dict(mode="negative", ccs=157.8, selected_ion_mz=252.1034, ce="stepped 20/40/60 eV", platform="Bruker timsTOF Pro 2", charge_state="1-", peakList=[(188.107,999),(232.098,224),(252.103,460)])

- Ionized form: [M-H]-
- Elemental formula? C13H16FNO3
- Identify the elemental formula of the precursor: C13H15FNO3-
- What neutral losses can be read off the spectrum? FH (hydrogen fluoride) to 232.098
- Translate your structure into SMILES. CCC(CC)C(=O)Nc1ccc(C(=O)O)cc1F
